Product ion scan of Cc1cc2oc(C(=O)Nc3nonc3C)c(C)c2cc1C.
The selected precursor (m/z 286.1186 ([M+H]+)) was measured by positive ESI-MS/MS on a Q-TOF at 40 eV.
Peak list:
strong (>30%): 187.0761
medium (5-30%): 91.0554 116.0630 131.0866
weak (<5%): 115.0550 128.0630 129.0702 133.1020 143.0862 159.0814 186.0920
